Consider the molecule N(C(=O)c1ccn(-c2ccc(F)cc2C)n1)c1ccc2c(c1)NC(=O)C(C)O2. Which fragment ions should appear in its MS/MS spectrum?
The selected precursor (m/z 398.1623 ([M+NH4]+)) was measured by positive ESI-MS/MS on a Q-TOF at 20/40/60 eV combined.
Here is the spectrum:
Big peaks: 132.0793 159.0898 229.1308 229.1344. Mid-size peaks: 115.0511 125.0154 142.0657 159.0990 170.0645 239.1178 257.1313 257.1361 258.1300.
